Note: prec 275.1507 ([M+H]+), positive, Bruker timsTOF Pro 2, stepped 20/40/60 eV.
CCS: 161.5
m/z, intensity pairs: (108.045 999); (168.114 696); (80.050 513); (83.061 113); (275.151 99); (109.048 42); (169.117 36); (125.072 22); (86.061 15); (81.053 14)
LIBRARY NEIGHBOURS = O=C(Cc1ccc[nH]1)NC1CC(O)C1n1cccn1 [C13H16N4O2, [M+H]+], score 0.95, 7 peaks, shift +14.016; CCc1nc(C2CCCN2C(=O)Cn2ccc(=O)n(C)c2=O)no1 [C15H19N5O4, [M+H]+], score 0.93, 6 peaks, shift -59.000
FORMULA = C14H18N4O2
FRAGMENTS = 168.114 C8H14N3O+, 108.045 C6H6NO+, 83.061 C4H7N2+, 80.050 C5H6N+
SMILES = Cc1cnn(C2C(O)CC2NC(=O)Cc2ccc[nH]2)c1
